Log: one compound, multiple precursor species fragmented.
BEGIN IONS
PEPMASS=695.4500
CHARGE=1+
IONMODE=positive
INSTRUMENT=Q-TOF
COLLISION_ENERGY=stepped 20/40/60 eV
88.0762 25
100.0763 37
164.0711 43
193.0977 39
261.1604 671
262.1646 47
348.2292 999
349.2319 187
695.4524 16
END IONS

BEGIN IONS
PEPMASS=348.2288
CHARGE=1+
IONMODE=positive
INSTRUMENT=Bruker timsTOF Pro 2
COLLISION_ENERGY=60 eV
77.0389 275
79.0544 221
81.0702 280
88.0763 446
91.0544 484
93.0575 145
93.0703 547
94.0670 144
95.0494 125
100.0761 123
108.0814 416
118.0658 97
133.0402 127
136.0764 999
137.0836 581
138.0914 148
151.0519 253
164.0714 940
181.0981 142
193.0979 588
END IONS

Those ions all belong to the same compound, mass 347.2214 from 695.4500 as [2M+H]+; 347.2215 from 348.2288 as [M+H]+.
Provide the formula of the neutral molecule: C19H29N3O3
Major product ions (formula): from the [2M+H]+ precursor, 348.2292 C19H30N3O3+, 261.1604 C15H21N2O2+, 193.0977 C10H13N2O2+, 164.0711 C9H10NO2+, 100.0763 C5H10NO+
Identity: 4-[4-methyl-4-(morpholin-4-yl)piperidine-1-carbonyl]-6-(propan-2-yl)pyridin-2-ol
Predicted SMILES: CC(C)c1cc(C(=O)N2CCC(C)(N3CCOCC3)CC2)cc(O)n1
